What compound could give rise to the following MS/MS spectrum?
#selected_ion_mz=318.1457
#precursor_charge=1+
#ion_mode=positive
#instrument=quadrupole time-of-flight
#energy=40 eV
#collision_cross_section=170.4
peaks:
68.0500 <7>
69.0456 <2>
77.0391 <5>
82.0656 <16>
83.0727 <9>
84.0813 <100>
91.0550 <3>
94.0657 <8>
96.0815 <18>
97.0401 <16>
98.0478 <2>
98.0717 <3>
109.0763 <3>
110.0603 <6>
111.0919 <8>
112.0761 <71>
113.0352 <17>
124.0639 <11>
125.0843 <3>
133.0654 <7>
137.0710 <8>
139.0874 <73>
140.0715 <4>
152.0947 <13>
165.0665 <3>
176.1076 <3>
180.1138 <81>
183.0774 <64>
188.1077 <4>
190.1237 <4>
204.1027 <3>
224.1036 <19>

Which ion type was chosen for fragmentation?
[M+H]+
Give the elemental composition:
C16H19N3O4
Substructure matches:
amide, benzene ring, pyrrolidine
Please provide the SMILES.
Cc1nn(CC(=O)N2CCCC2COc2ccccc2)c(=O)o1
